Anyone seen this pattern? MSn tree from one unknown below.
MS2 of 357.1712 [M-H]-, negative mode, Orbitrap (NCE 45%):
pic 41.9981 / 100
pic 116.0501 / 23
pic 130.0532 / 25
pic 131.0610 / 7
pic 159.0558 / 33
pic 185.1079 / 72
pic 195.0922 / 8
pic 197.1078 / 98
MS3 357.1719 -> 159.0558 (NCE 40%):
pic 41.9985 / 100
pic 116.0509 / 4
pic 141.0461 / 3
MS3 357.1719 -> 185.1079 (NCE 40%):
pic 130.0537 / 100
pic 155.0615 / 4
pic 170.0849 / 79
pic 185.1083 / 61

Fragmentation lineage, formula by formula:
C22H21N4O- -(C13H14N2)-> C9H7N2O-
C22H21N4O- -(C10H8N2O)-> C12H13N2-
FORMULA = C22H22N4O
SMILES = Cc1cc(C#N)ccc1C(=O)N1CCC(Cc2nc3ccccc3[nH]2)CC1
